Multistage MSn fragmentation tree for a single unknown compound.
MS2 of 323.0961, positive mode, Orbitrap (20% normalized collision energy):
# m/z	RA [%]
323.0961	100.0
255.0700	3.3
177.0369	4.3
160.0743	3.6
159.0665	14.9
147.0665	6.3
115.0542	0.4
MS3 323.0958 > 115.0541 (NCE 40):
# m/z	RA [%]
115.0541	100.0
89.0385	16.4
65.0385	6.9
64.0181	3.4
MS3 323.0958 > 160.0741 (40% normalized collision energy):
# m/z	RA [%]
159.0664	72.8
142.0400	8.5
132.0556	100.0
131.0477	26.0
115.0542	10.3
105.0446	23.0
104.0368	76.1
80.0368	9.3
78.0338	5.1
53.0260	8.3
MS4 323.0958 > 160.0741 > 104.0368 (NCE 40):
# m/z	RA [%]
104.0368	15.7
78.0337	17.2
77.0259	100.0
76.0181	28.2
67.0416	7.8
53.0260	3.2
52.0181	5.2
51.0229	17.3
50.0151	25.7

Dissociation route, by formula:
C17H15N4OS+ -(C9H7OS)-> C8H8N4+ -(C2H4N2)-> C6H4N2+
- What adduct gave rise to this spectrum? [M+H]+
- Provide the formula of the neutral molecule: C17H14N4OS
- Connectivity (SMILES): o1cccc1C(CNc1ncnc2ncccc12)c1ccsc1
